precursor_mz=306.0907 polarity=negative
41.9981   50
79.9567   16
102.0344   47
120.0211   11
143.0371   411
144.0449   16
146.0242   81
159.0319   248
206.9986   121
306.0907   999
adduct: [M-H]-
neutral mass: 307.0991
formula: C14H17N3O3S
fragments: 206.9986 C9H5NO3S-; 41.9981 CNO-
class: Organoheterocyclic compounds > Isoquinolines and derivatives > Isoquinolones and derivatives
name: Hydroxyfasudil
smiles: O=c1[nH]ccc2c(S(=O)(=O)N3CCCNCC3)cccc12
instrument: Orbitrap ID-X
collision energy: NCE 20/45/60 merged
